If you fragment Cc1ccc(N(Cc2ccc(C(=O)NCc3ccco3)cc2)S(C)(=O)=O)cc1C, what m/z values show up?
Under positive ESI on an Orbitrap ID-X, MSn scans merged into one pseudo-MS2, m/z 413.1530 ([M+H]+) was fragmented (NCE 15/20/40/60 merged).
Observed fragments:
5-30%: [53.0384 [C4H5+]	90.0463 [C7H6+]	192.0807	193.0886	206.0965 [C15H12N+]	208.1122 [C15H14N+]	413.1523 [C22H25N2O4S+]]
>30%: [81.0332 [C5H5O+]	207.1043	209.1200	236.1071 [C16H14NO+]	316.1000 [C17H18NO3S+]]
